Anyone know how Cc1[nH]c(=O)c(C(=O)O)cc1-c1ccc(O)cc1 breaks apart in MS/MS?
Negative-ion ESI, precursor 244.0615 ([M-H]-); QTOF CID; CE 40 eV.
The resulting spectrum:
117.035 -- 0.17; 157.054 -- 0.26; 158.061 -- 0.27; 184.041 -- 0.29; 185.048 -- 0.16; 198.056 -- 0.44; 199.064 -- 0.57; 200.072 -- 1.00
CCS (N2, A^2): 156.3
